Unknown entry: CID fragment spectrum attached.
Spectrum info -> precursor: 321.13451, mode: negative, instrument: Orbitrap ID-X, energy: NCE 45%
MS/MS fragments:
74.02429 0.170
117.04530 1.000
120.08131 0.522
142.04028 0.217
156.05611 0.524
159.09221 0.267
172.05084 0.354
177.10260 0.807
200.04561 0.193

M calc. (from [M-H]-): 321.13451 + 1.0073 = 322.1418 Da
Q: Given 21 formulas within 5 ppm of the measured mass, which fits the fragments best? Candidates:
C11H15FN10O +1.1 ppm, 91%
C18H18N4O2 -3.7 ppm, 100%
C9H20FN8O2P -4.0 ppm, 86%
C18H18N4O2 accounts for the largest share of fragment intensity and is selected (-3.7 ppm, RDBE 12).
Main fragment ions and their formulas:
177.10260 C10H13N2O-, loss of C8H4N2O
172.05084 C9H6N3O-, loss of C9H11NO
156.05611 C9H6N3-, loss of C9H11NO2
120.08131 C8H10N-, loss of C10H7N3O2
117.04530 C7H5N2-, loss of C11H12N2O2
Fragment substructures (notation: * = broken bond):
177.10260 *NCC(=O)Nc1c(C)cccc1C
172.05084 *CNC(=O)c1ccc2[nH]ncc2c1
120.08131 *Nc1c(C)cccc1C
117.04530 *c1ccc2[nH]ncc2c1
Answer: N-(2,6-dimethylphenyl)-2-[(1H-indazol-5-yl)formamido]acetamide; C18H18N4O2; Cc1cccc(C)c1NC(=O)CNC(=O)c1ccc2[nH]ncc2c1
